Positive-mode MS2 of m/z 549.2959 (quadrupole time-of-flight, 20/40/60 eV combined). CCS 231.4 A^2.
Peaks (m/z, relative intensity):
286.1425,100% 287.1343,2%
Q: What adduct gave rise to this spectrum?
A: [2M+Na]+
Q: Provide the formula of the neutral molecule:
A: C15H21NO3
Q: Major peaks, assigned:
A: 286.1425 C15H21NNaO3+
